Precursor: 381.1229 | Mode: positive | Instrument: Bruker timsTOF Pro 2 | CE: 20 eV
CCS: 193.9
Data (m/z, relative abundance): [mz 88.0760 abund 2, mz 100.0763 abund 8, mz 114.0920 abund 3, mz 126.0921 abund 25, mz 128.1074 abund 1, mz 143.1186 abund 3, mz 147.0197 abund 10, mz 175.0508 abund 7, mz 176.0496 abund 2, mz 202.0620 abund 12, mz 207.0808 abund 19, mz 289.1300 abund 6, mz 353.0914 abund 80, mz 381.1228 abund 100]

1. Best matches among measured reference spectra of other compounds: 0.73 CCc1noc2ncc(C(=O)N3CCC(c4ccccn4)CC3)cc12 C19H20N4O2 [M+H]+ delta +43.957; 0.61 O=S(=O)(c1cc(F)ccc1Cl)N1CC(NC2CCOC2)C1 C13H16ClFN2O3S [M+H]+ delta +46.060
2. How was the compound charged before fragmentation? [M+H]+
3. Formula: C16H20N4O5S
4. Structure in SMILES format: CCc1noc2ncc(C(=O)N3CC(S(=O)(=O)N4CCOCC4)C3)cc12
